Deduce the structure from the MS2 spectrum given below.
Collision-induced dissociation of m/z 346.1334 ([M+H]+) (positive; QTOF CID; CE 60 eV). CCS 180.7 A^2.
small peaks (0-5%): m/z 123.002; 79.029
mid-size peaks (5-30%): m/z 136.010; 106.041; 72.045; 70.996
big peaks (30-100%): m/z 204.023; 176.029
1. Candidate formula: C16H19N5O2S
2. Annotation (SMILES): Cc1nc(-c2ncccn2)sc1C(=O)N1CCCC1C(=O)N(C)C
